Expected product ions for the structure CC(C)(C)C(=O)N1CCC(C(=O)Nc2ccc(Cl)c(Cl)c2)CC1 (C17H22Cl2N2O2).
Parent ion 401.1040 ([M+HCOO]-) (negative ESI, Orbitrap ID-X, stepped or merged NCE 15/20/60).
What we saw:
≤ 5 % | 168.139 [C10H18NO-], 194.118 [C11H16NO2-], 333.137
5–30 % | 93.034 [C6H5O-], 100.076 [C5H10NO-], 166.123 [C10H16NO-]
> 30 % | 159.972 [C6H4Cl2N-], 355.098 [C17H21Cl2N2O2-]
